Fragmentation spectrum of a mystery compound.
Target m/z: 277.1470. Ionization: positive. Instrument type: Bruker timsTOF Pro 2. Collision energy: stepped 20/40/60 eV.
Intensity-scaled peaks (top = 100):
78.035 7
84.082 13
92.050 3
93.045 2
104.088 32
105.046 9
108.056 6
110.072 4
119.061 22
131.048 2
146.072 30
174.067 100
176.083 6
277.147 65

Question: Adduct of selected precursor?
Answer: [M+H]+
Question: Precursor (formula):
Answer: C14H18FN4O+
Question: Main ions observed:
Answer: 176.083 C9H10N3O+; 174.067 C9H8N3O+; 146.072 C8H8N3+; 104.088 C5H11FN+; 84.082 C5H10N+
Question: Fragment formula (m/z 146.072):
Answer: C8H8N3+
Question: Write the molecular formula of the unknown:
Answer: C14H17FN4O
Question: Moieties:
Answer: amide, pyrrolidine, pyrazole, pyrimidine
Question: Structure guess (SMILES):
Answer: Cc1cc2ncc(C(=O)N3CCC(C)(F)C3)c(C)n2n1
